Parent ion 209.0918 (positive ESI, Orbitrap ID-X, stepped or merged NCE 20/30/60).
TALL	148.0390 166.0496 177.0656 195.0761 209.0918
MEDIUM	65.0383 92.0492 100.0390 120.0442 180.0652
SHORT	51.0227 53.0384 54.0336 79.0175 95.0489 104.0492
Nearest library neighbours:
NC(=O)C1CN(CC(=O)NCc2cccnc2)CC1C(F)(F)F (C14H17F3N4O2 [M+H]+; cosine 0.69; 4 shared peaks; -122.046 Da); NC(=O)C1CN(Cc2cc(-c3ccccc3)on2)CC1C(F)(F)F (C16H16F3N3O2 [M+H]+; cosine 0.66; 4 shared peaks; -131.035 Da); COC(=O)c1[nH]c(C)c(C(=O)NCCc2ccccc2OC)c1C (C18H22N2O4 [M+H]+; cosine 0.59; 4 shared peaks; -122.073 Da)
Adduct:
[M+H]+
Assigned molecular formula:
C10H12N2O3
Structure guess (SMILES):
COC(=O)c1c[nH]c2c(c1=O)CNCC2
